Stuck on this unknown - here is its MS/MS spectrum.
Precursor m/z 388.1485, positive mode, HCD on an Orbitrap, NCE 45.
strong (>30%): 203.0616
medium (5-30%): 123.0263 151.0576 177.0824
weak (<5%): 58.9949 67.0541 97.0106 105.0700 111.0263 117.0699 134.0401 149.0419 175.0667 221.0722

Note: [M+H]+ assumed; M = 388.1485 - 1.0073 = 387.1412 Da.
Tolerance 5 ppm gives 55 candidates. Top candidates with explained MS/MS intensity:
C15H23ClFN7S +1.0 ppm, 100%
C20H22FN3O2S -1.2 ppm, 100%
C21H26NO2PS -2.5 ppm, 100%
C13H19F2N9OS +2.8 ppm, 100%
Fragment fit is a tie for C20H22FN3O2S and C15H23ClFN7S. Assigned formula C20H22FN3O2S (-1.2 ppm, RDBE 11).
Proposed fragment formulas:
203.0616 C11H8FN2O+, loss of C9H15NOS
177.0824 C10H10FN2+, loss of C10H13NO2S
151.0576 C9H11S+, loss of C11H12FN3O2
123.0263 C7H7S+, loss of C13H16FN3O2
97.0106 C5H5S+, loss of C15H18FN3O2
Taken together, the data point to Cn1nc(-c2ccc(F)cc2)cc1C(=O)NCCC(CCO)c1cccs1 (C20H22FN3O2S).
